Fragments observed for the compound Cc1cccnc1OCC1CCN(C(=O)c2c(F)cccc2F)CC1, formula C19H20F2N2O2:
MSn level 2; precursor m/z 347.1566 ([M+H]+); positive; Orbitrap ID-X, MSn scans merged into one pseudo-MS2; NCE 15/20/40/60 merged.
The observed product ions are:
+++ (>30%):
63.023,141.014,141.025,238.104
++ (5-30%):
93.013,113.020,347.156
+ (<5%):
110.060,111.024,131.030
